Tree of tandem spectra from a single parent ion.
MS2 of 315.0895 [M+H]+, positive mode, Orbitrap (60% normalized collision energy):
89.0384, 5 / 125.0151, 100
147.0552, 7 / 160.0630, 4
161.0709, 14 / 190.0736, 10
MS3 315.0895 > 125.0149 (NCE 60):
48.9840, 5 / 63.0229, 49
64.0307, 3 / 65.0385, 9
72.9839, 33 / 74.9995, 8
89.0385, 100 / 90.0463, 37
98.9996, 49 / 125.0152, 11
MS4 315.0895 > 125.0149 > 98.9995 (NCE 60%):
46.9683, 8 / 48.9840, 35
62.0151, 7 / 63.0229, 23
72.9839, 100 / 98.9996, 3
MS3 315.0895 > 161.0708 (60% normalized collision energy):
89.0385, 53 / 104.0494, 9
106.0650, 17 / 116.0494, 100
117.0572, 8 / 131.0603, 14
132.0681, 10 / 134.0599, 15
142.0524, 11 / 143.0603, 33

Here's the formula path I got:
C17H16ClN2O2+ -(C10H10N2O2)-> C7H6Cl+ -(C2H2)-> C5H4Cl+
C17H16ClN2O2+ -(C8H7ClO)-> C9H9N2O+
Suggest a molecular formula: C17H15ClN2O2
Identify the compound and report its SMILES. COc1cc(N)c2nc(OCc3cccc(Cl)c3)ccc2c1
